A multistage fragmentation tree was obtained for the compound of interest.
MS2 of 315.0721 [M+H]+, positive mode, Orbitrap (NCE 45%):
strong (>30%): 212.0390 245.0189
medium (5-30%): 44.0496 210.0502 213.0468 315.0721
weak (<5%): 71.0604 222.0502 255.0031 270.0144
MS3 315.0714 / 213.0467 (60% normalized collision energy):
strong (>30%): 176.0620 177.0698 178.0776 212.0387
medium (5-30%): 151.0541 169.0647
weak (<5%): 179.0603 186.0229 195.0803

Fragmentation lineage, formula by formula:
C17H16ClN2S+, minus C3H6N2S gives C14H10Cl+
Formula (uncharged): C17H15ClN2S. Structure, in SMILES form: Clc1ccc2c(c1)C(C1=NCCN1)c1ccccc1CS2.
